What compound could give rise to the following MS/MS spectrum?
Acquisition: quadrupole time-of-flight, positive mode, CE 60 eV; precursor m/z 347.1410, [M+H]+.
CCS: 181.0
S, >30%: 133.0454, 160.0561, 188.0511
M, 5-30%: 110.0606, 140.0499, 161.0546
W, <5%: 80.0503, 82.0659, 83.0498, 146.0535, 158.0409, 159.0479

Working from [M+H]+: M = 347.1410 - 1.0073 = 346.1337 Da.
For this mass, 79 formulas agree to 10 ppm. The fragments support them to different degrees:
C19H15FN6 -1.4 ppm, 97%
C18H19FN2O4 +2.4 ppm, 100%
C16H16F2N6O -4.7 ppm, 100%
Both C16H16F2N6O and C18H19FN2O4 rationalize the MS/MS pattern to the same extent, and the correct formula is C18H19FN2O4 (+2.4 ppm, RDBE 10).
Major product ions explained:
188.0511 C11H7FNO+, loss of C7H13NO3
160.0561 C10H7FN+, loss of C8H13NO4
159.0479 C10H6FN+, loss of C8H14NO4
140.0499 C10H6N+, loss of C8H14FNO4
110.0606 C6H8NO+, loss of C12H12FNO3
83.0498 C5H7O+, loss of C13H13FN2O3
Substructures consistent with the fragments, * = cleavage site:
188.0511 *C(=O)c1c[nH]cc1-c1ccc(F)cc1
160.0561 *c1c[nH]cc1-c1ccc(F)cc1
159.0479 *c1c[nH]cc1-c1ccc(F)cc1
140.0499 *c1ccc(-c2c[nH]cc2*)cc1
This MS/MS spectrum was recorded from COCC1(C(=O)O)CCN(C(=O)c2c[nH]cc2-c2ccc(F)cc2)C1, which has the formula C18H19FN2O4.
